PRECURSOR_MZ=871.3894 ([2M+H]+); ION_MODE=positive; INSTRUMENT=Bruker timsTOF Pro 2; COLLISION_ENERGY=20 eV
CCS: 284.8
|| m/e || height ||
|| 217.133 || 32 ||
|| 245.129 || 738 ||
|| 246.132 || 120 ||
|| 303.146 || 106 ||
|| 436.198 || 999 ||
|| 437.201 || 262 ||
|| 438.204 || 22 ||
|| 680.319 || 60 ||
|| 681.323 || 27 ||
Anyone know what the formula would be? C23H25N5O4. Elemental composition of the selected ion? C46H51N10O8+. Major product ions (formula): 436.198 C23H26N5O4+, 303.146 C15H19N4O3+, 245.129 C14H17N2O2+, 217.133 C13H17N2O+. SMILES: COC(=O)c1n[nH]c2ccc(NC(=O)C3(NC(=O)NCc4ccccc4)CCCC3)cc12.
